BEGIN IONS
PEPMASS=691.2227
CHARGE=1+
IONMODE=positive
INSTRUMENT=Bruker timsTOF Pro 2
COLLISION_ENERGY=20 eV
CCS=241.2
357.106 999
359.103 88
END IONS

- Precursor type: [2M+Na]+
- What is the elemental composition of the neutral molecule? C14H20F2N2O3S
